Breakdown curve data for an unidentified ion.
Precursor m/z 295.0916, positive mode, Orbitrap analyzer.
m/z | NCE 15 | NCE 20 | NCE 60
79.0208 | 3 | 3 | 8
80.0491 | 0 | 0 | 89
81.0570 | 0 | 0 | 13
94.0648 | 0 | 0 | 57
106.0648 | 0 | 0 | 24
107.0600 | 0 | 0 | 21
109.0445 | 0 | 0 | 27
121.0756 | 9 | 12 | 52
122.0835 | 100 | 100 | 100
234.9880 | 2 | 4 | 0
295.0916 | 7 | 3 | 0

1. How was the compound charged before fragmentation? [M+H-H2O]+
2. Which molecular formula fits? C14H17FN2O3S
3. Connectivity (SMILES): Cc1cc(F)ccc1S(=O)(=O)NCC(O)c1cccn1C
